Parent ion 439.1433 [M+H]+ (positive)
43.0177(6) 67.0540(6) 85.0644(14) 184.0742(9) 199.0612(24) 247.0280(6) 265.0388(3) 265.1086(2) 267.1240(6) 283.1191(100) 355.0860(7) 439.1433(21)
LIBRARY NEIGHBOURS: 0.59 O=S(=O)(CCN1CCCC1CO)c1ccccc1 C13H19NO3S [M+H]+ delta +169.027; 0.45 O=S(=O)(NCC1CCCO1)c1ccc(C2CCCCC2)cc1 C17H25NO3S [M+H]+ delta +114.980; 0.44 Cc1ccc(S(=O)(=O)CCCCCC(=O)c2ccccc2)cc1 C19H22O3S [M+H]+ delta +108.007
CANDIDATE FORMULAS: C22H22N4O4S (-0.3 ppm), C12H27ClN4O11 (-1.1 ppm), C27H19FN2O3 (-4.4 ppm); 128 CHNOPSFCl formulas within 5 ppm
FORMULA: C22H22N4O4S
RDBE: 14
GROUPS: sulfone; methoxy; benzene ring
SMILES: O=S(=O)(c1ccc(OC)cc1)c1c(N)n(CC2CCCO2)c2nc3ccccc3nc12
INSTRUMENT: Orbitrap ID-X
COLLISION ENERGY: NCE 45%
